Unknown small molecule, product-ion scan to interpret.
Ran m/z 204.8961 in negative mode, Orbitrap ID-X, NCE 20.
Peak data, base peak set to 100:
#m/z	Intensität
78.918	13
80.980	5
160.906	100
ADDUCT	[M-H]-
NEUTRAL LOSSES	CO2 (carbon dioxide) to 160.906
FORMULA	C5H3BrO2S
SMILES	O=C(O)c1ccc(Br)s1
NAME	5-Bromothiophene-2-carboxylic acid
